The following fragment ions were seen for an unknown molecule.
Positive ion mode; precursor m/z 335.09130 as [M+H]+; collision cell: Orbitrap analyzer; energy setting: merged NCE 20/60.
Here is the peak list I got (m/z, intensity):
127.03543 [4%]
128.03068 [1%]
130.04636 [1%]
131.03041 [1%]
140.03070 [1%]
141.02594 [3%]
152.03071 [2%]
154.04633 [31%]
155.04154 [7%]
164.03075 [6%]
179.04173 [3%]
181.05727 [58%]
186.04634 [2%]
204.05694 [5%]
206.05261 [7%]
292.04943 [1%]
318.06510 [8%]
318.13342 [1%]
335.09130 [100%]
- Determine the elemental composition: C16H10F4N4
- Give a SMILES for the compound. Fc1cc(F)cc(Nc2ccnc(Nc3cc(F)cc(F)c3)n2)c1
